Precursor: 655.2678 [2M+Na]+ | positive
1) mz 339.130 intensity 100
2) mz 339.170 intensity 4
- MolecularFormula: C15H19F3N2O2
- Instrument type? Bruker timsTOF Pro 2
- Energy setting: 40 eV
- Collision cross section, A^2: 234.9
